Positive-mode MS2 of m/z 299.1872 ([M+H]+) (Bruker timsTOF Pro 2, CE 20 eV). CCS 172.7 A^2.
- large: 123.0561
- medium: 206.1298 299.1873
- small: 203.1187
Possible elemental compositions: C17H22N4O (+1.9 ppm), C14H23FN4O2 (-1.9 ppm), C9H26N6O3S (+4.1 ppm), C11H24F2N4O3 (-5.8 ppm), C14H28F2O2S (+7.1 ppm); 18 CHNOPSFCl formulas within 10 ppm. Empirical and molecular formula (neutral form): C17H22N4O. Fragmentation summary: 206.1298 C11H16N3O+, 203.1187 C12H15N2O+, 123.0561 C6H7N2O+. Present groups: amide; aniline nitrogen; benzene ring; piperidine; pyrazole. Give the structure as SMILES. Cc1nn(C)cc1C(=O)N1CCCC(Nc2ccccc2)C1.
